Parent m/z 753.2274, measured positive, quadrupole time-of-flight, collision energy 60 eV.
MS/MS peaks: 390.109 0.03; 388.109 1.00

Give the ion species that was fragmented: [2M+Na]+. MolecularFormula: C17H17F2N3O4. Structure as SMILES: COC(=O)C1CC(O)CN1C(=O)c1cnn(-c2ccc(F)cc2F)c1C. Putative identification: methyl (4R)-1-[1-(2,4-difluorophenyl)-5-methyl-1H-pyrazole-4-carbonyl]-4-hydroxypyrrolidine-2-carboxylate.
